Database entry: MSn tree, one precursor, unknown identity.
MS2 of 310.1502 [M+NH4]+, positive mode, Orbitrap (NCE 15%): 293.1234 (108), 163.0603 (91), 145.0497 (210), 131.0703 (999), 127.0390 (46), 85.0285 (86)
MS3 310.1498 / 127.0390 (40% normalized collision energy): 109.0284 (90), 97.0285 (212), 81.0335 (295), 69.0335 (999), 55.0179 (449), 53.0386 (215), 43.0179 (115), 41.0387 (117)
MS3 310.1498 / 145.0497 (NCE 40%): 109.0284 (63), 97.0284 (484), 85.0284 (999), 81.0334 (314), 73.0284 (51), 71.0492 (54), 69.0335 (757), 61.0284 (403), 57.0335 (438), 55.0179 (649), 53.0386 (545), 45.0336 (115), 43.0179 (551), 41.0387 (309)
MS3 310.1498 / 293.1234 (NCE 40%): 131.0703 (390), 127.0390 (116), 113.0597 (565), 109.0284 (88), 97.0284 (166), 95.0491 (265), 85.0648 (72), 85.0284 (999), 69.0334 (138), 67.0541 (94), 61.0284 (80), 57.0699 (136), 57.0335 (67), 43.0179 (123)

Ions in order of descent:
C12H24NO8+, minus C6H17NO5 gives C6H7O3+
C12H24NO8+, minus C6H15NO4 gives C6H9O4+
C12H24NO8+, minus H3N gives C12H21O8+
FORMULA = C12H20O8
NP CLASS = Terpenoids; Monoterpenoids; Secoiridoid monoterpenoids
NAME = Pantoyl lactone glucoside
SMILES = CC1(C)COC(=O)C1OC1OC(CO)C(O)C(O)C1O
